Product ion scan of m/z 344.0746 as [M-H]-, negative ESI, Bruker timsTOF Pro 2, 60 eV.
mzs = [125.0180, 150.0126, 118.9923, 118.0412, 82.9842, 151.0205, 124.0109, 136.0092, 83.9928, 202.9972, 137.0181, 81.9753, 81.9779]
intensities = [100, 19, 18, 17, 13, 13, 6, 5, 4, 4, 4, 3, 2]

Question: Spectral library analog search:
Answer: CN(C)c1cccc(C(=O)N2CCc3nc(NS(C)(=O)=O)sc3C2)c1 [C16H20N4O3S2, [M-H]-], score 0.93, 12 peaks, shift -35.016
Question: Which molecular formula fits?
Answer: C13H19N3O4S2
Question: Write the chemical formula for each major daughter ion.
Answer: 150.0126 C6H4N3S-, 125.0180 C5H5N2S-, 124.0109 C5H4N2S-, 83.9928 C3H2NS-, 82.9842 C3HNS-
Question: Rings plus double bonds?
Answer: 6
Question: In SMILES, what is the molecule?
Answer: CCOC1CC1C(=O)N1CCc2nc(NS(C)(=O)=O)sc2C1
